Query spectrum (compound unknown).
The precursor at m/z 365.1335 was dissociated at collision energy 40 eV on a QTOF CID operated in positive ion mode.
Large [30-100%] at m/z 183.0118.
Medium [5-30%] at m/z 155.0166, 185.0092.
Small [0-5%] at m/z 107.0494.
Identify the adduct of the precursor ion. [M+H]+. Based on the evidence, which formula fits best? C18H21FN2O3S. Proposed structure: CN(C)C(CNC(=O)c1cccc(S(C)(=O)=O)c1)c1cccc(F)c1.
